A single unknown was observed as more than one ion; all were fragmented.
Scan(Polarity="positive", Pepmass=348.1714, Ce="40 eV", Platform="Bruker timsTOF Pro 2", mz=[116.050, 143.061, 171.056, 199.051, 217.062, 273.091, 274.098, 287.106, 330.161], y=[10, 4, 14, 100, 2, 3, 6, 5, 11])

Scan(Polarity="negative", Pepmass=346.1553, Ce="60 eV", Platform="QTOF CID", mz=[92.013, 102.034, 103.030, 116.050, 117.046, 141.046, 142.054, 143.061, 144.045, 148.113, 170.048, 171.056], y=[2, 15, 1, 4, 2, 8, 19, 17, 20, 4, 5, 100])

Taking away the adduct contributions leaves 347.1641 from 348.1714 as [M+H]+, 347.1626 from 346.1553 as [M-H]-.
What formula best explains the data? C21H21N3O2
Fragmentation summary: from the [M-H]- precursor, 171.056 C10H7N2O-; 144.045 C9H6NO-; 143.061 C9H7N2-; 142.054 C9H6N2-; 102.034 C7H4N-
Structure, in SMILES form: CCCCc1ccc(NC(=O)c2ccc(-c3ccccn3)[nH]c2=O)cc1
